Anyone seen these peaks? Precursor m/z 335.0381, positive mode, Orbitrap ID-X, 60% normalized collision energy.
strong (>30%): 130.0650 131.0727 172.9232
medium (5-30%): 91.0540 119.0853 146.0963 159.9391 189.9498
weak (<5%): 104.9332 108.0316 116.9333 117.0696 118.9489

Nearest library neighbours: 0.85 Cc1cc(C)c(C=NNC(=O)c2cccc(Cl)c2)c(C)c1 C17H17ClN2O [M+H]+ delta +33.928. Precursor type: [M+H]+. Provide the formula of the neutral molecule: C15H15BrN2O2. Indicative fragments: 91.0540 = benzyl/tropylium. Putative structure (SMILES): Cc1cc(C)c(C=NNC(=O)c2ccc(Br)o2)c(C)c1. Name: 5-bromo-N'-(mesitylmethylene)-2-furohydrazide.
